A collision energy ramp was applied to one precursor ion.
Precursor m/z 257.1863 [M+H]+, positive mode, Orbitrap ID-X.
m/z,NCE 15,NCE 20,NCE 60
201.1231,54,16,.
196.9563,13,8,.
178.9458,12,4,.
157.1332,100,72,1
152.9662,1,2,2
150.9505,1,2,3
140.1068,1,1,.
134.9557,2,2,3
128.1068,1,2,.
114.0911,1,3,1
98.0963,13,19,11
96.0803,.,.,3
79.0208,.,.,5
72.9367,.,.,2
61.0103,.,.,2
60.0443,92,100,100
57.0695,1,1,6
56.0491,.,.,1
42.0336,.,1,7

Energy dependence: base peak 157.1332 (C8H17N2O+) at low CE -> 60.0443 (C2H6NO+) at high CE.
Major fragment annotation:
201.1231 C9H17N2O3+, 157.1332 C8H17N2O+, 98.0963 C6H12N+, 60.0443 C2H6NO+
Formula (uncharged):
C13H24N2O3
Best-matching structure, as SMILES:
C1C(N)COC12CCN(C(=O)OC(C)(C)C)CC2
